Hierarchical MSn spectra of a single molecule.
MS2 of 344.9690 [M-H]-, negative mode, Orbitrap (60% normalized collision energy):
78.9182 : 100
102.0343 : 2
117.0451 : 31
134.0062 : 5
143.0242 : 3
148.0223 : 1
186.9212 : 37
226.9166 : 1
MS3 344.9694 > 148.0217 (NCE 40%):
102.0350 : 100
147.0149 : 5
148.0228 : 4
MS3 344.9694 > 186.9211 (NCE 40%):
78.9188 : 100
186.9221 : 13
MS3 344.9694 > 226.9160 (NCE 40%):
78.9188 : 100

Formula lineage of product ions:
C15H10BrN2OS- -(C7H4BrNO)-> C8H6NS-
C15H10BrN2OS- -(C9H6N2O)-> C6H4BrS-
C15H10BrN2OS- -(C7H6N2)-> C8H4BrOS-
{"formula": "C15H11BrN2OS", "smiles": "N#Cc1ccc(NC(=O)CSc2ccc(Br)cc2)cc1", "name": "2-[(4-bromophenyl)sulfanyl]-N-(4-cyanophenyl)acetamide"}
